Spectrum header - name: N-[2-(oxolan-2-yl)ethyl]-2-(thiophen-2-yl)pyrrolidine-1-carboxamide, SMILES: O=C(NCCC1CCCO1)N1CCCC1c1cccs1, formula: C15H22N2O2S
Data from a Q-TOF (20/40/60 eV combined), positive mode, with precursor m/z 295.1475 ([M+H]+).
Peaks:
{"peaks": {"70.0657": [0.53, "C4H8N+"],"97.0111": [0.50, "C5H5S+"],"103.0547": 0.22,"116.1074": [0.30, "C6H14NO+"],"137.0422": [1.00, "C8H9S+"],"154.0689": [0.23, "C8H12NS+"],"180.0481": [0.49, "C9H10NOS+"],"295.1477": [0.45, "C15H23N2O2S+"]}}
